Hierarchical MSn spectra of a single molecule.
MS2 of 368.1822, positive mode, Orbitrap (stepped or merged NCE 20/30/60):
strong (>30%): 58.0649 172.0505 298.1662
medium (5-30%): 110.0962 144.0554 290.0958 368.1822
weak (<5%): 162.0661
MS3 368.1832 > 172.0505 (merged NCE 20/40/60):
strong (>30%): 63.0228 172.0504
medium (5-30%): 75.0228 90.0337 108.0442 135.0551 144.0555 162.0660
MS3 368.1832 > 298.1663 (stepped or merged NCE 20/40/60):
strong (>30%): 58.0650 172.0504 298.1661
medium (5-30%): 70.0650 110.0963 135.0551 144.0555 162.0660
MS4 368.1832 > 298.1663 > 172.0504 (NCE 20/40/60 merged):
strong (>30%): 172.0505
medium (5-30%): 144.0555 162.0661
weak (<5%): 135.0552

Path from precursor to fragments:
C18H22N7O2+ -(C9H16N4O)-> C9H6N3O+
C18H22N7O2+ -(C2H2N2O)-> C16H20N5O+ -(C7H14N2)-> C9H6N3O+
{"adduct": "[M+H]+", "formula": "C18H21N7O2", "smiles": "C1CC(CNC(=O)c2cccc(-n3cncn3)c2)CN(Cc2ncon2)C1"}
